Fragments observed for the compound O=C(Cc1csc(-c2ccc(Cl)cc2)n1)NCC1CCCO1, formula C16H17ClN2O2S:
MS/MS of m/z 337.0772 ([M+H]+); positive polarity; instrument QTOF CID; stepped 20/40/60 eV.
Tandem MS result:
- large: 85.065 [C5H9O+] / 207.999 [C10H7ClNS+] / 337.078 [C16H18ClN2O2S+]
- medium: 67.054 [C5H7+] / 70.995 / 102.092 [C5H12NO+] / 138.011 / 186.067 / 235.994 [C11H7ClNOS+] / 319.067 [C16H16ClN2OS+]
